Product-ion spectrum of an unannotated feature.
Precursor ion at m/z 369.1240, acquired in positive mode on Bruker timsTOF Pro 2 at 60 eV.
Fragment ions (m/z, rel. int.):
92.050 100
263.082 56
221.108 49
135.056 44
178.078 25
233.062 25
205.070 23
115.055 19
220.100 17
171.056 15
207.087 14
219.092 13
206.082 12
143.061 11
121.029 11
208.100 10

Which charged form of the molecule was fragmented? [M+H]+. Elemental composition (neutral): C23H16N2O3. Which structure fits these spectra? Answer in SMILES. Cc1ccc(N2C(=O)c3oc4ccccc4c(=O)c3C2c2ccccc2)nc1.
